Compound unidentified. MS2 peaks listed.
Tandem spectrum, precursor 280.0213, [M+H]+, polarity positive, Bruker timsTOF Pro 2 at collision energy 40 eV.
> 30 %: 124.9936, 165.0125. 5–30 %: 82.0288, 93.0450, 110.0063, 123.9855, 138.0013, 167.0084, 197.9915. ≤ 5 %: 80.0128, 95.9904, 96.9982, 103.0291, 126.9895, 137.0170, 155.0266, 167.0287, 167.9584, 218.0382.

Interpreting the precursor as [M+H]+ gives M = 280.0213 - 1.0073, i.e. 279.0140 Da.
Taking C11H9N3O2S2 from the 49 candidates at 10 ppm (+1.5 ppm error, RDBE 9).
Observed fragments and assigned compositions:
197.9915 C7H6N2OS2+, loss of C4H4NO
165.0125 C7H5N2OS+, loss of C4H5NOS
96.9982 C4H3NS+, loss of C7H7N2O2S
82.0288 C4H4NO+, loss of C7H6N2OS2
Identified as 3-methyl-2-{[(1,2-oxazol-3-yl)methyl]sulfanyl}-3H,4H-thieno[2,3-d]pyrimidin-4-one (C11H9N3O2S2); SMILES: Cn1c(SCc2ccon2)nc2sccc2c1=O
